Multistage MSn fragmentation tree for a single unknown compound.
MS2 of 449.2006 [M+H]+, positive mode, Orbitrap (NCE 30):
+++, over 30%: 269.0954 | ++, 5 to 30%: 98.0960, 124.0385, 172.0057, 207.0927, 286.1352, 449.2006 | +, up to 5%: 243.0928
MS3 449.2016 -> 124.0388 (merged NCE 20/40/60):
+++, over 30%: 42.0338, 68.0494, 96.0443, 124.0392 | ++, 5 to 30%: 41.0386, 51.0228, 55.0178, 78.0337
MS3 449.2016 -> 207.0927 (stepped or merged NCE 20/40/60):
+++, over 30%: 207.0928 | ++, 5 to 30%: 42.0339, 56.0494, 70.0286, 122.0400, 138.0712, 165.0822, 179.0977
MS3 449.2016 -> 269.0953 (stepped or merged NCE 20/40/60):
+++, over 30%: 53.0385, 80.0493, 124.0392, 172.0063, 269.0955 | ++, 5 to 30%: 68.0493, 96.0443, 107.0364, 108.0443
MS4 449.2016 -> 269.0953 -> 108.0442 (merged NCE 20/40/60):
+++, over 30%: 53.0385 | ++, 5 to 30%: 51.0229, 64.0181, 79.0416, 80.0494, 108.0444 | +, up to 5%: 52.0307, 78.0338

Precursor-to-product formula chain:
C22H30FN4O3S+ -(C11H18N2O2S)-> C11H12FN2O+
C22H30FN4O3S+ -(C10H13FN2)-> C12H17N2O3S+ -(C6H11NO2S)-> C6H6NO+
FORMULA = C22H29FN4O3S
NAME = 1-(2-FLUOROPHENYL)-4-{1-METHYL-4-[(4-METHYLPIPERIDIN-1-YL)SULFONYL]-1H-PYRROLE-2-CARBONYL}PIPERAZINE
SMILES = CC1CCN(S(=O)(=O)c2cc(C(=O)N3CCN(c4ccccc4F)CC3)n(C)c2)CC1
